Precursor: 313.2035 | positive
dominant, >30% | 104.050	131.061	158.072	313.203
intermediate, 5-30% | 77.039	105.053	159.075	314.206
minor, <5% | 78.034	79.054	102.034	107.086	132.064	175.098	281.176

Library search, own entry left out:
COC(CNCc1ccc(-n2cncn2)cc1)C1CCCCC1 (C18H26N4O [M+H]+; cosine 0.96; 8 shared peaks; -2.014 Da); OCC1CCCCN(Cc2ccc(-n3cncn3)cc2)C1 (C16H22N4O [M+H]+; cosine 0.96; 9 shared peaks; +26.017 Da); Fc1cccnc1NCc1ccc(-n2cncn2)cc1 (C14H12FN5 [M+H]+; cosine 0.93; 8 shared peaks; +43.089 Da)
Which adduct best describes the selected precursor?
[M+H]+
Monoisotopic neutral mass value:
312.1950
Which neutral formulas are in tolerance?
C8H25FN10S (-2.0 ppm), C18H24N4O (+3.9 ppm), C15H28N4OS (-6.9 ppm); 18 CHNOPSFCl formulas within 10 ppm
Formula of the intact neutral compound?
C18H24N4O
Structure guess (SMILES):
COC1CC2CC(NCc3ccc(-n4cncn4)cc3)CC2C1
Instrument:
Bruker timsTOF Pro 2
Which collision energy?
stepped 20/40/60 eV
CCS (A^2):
180.0
